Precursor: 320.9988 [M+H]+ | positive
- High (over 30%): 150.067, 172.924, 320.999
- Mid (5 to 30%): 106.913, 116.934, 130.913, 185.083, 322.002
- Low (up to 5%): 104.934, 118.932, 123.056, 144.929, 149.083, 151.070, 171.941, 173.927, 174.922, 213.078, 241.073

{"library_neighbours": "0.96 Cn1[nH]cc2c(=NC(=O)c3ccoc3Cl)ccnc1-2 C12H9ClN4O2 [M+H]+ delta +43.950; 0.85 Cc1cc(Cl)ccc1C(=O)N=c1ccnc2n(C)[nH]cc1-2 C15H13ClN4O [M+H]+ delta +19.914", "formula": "C12H9BrN4O2", "rdbe": "10", "groups": "pyridine; furan; pyrazole; aryl bromide", "smiles": "Cn1[nH]cc2c(=NC(=O)c3ccoc3Br)ccnc1-2", "name": "2-bromo-N-{1-methyl-1H,2H,4H-pyrazolo[3,4-b]pyridin-4-ylidene}furan-3-carboxamide", "instrument": "Bruker timsTOF Pro 2", "collision_energy": "20/40/60 eV combined", "ccs": "158.3"}
